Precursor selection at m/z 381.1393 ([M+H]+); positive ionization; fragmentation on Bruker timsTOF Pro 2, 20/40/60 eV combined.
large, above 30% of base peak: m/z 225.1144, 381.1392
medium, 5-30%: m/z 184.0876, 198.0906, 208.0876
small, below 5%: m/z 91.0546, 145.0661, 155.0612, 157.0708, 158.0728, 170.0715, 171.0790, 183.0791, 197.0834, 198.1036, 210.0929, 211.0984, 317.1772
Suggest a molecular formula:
C20H20N4O2S
Which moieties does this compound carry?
aniline nitrogen; benzene ring; pyrazole; pyrimidine
Identify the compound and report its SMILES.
Cc1cc2nc(NCCS(=O)(=O)Cc3ccccc3)c3ccccc3n2n1
